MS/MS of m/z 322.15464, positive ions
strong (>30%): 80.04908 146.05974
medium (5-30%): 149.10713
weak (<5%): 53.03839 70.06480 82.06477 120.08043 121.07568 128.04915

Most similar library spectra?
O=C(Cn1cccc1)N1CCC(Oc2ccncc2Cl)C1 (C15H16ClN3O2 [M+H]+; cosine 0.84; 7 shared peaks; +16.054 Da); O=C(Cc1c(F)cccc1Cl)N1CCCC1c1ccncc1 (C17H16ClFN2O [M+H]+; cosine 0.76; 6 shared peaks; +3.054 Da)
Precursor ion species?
[M+H]+
Formula:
C19H19N3O2
Deduced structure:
O=C(Cn1cccc1)N1CCC(Oc2ccc3ccccc3n2)C1
Instrument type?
Orbitrap ID-X
Which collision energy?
NCE 60%
